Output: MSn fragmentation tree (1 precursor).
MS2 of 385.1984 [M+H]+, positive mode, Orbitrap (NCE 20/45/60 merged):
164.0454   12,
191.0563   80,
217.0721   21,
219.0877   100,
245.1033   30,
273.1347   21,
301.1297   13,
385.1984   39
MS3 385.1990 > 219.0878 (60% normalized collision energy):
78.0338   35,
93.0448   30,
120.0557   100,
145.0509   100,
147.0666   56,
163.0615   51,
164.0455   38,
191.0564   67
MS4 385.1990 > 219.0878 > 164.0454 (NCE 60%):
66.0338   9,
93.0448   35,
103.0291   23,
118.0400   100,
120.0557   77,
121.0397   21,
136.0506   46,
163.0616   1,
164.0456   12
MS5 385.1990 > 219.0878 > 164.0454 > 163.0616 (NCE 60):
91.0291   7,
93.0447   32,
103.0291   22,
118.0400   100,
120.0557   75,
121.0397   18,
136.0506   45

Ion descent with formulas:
C19H25N6O3+ -(C9H14N2O)-> C10H11N4O2+ -(C3H5N)-> C7H6N3O2+
FORMULA: C19H24N6O3
SMILES: CCn1c(N2CCC(c3nc(C(C)C)no3)CC2)nc2cc(C(=O)O)cnc21
